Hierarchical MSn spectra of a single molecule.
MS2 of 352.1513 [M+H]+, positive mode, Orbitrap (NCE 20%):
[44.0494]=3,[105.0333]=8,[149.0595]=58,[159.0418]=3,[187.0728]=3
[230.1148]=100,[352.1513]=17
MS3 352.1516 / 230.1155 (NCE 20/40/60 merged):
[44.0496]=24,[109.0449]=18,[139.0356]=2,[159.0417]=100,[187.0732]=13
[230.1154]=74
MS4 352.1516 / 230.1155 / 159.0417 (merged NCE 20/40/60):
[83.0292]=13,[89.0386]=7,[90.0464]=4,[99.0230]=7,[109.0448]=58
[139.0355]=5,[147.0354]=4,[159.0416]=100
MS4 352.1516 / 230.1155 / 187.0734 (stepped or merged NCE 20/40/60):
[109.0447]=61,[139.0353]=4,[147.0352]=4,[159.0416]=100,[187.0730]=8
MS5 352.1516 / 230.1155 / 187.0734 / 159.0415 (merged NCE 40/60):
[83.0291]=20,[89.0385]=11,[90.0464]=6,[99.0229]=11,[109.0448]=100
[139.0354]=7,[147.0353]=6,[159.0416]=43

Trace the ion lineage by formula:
C19H21F3NO2+, minus C7H6O2 gives C12H15F3N+, minus C4H9N gives C8H6F3+
C19H21F3NO2+, minus C7H6O2 gives C12H15F3N+, minus C2H5N gives C10H10F3+, minus C2H4 gives C8H6F3+
1. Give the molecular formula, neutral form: C19H20F3NO2
2. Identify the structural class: Benzenoids > Benzene and substituted derivatives > Benzoic acids and derivatives
3. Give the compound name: benfluorex
4. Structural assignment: CC(Cc1cccc(C(F)(F)F)c1)NCCOC(=O)c1ccccc1
